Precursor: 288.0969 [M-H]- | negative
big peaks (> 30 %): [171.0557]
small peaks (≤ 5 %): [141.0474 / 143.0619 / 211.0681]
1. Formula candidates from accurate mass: C12H14F3N3O2 (+1.3 ppm), C9H15F4N3O3 (-2.7 ppm), C8H16N7O3P (-3.6 ppm), C10H13F6N3 (+9.7 ppm); 28 CHNOPSFCl formulas within 10 ppm
2. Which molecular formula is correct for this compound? C12H14F3N3O2
3. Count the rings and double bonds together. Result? 6
4. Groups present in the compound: amide; imide; aniline nitrogen; urea; benzene ring; trifluoromethyl
5. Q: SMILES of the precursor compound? c1(CC(F)(F)F)ccccc1NCC(=O)NC(=O)NC
6. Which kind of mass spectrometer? Bruker timsTOF Pro 2
7. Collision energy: stepped 20/40/60 eV
8. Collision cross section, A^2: 172.0
